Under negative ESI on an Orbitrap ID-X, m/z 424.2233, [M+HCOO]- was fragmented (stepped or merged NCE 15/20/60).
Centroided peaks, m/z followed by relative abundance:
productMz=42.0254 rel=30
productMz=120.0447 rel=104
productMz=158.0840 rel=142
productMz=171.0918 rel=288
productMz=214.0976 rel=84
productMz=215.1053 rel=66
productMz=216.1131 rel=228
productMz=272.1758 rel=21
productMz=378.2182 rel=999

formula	C23H29N3O2
name	N-[(4-BUTOXYPHENYL)METHYL]-3-(2-ETHYL-1H-1,3-BENZODIAZOL-5-YL)PROPANAMIDE
smiles	CCCCOc1ccc(CNC(=O)CCc2ccc3nc(CC)[nH]c3c2)cc1
